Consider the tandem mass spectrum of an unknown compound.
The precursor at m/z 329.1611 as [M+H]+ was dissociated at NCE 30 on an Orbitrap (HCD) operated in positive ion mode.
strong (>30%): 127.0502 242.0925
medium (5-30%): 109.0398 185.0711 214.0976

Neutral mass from [M+H]+: 329.1611 - 1.0073 = 328.1538 Da.
23 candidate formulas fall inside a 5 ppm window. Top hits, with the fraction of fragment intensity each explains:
C17H20N4O3 +0.9 ppm, 100%
C13H24F3N2O2P +3.3 ppm, 94%
C11H21N8O2P +4.0 ppm, 97%
Record: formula C17H20N4O3; mass accuracy +0.9 ppm; RDBE 10; chosen by fragment support.
Assigned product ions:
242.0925 C13H12N3O2+, loss of morpholine (C4H9NO)
214.0976 C12H12N3O+, loss of C5H9NO2
185.0711 C11H9N2O+, loss of C6H12N2O2
109.0398 C5H5N2O+, loss of C12H16N2O2
Best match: Cc1ccc(NC(=O)c2cn(C)cn2)cc1C(=O)N1CCOCC1 [C17H20N4O3]
